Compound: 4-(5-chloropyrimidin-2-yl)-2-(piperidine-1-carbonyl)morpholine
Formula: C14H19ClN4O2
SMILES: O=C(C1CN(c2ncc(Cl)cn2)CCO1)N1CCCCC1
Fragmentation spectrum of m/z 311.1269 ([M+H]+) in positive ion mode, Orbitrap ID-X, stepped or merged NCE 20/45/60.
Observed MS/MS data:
86.0963 20
142.0166 36
156.0323 4
170.0480 36
180.0324 13
198.0429 77
226.0380 3
311.1271 100
